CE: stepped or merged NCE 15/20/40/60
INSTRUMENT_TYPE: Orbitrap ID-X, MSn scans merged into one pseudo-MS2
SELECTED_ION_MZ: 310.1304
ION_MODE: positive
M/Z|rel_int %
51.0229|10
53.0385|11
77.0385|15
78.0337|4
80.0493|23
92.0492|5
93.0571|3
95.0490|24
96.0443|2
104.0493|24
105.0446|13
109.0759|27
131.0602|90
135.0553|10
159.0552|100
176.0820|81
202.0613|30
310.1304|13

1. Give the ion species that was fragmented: [M+H]+
2. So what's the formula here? C16H15N5O2
3. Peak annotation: 202.0613 C10H8N3O2+; 176.0820 C9H10N3O+; 159.0552 C9H7N2O+; 131.0602 C8H7N2+; 109.0759 C6H9N2+
4. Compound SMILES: O=C(NCc1cccnc1)NCc1nccnc1-c1ccco1
